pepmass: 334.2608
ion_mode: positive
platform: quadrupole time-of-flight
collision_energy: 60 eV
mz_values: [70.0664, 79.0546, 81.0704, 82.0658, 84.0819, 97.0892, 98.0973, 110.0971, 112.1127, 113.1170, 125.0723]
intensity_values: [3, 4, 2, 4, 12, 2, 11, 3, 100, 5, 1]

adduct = [M+H]+
precursor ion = C18H32N5O+
formula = C18H31N5O
rdbe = 6
groups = methoxy, tertiary amine, aniline nitrogen, piperidine, piperazine, pyrimidine
smiles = COc1nc(C)nc(N2CCN(CC3CCCCN3C)CC2)c1C
